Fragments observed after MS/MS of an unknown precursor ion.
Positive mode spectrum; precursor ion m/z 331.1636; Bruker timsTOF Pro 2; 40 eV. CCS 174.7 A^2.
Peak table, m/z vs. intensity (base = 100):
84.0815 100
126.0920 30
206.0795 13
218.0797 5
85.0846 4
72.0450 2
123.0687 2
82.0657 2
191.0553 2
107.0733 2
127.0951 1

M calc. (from [M+H]+): 331.1636 - 1.0073 = 330.1563 Da
Elemental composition C16H21F3N2O2 (+2.5 ppm, RDBE 6), picked from 47 formulas within 10 ppm.
Peak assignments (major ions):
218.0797 C10H11F3NO+, loss of C6H11NO
206.0795 C9H11F3NO+, loss of C7H11NO
126.0920 C7H12NO+, loss of C9H10F3NO
84.0815 C5H10N+, loss of C11H12F3NO2; tetrahydropyridinium (piperidine type)
Fragment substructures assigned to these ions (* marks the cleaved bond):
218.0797 *C(*)Nc1cccc(OCC(F)(F)F)c1C
206.0795 *Nc1cccc(OCC(F)(F)F)c1C
126.0920 *C1CCN(C(C)=O)CC1
84.0815 *C1CCN(*)CC1
Conclusion: 1-(4-{[2-methyl-3-(2,2,2-trifluoroethoxy)phenyl]amino}piperidin-1-yl)ethan-1-one, C16H21F3N2O2, CC(=O)N1CCC(Nc2cccc(OCC(F)(F)F)c2C)CC1.
